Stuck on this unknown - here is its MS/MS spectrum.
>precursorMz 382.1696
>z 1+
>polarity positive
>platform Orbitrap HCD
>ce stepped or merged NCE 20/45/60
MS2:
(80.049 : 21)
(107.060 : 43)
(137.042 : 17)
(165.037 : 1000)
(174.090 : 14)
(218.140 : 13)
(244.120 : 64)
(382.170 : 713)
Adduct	[M+H]+
Formula	C20H23N5OS
Groups	amide; pyridine; piperazine; thiophene
Smiles	Cc1cccc2nnc(N3CCN(C(=O)c4cc5c(s4)CCCC5)CC3)n12
Name	1-{5-METHYL-[1,2,4]TRIAZOLO[4,3-A]PYRIDIN-3-YL}-4-(4,5,6,7-TETRAHYDRO-1-BENZOTHIOPHENE-2-CARBONYL)PIPERAZINE
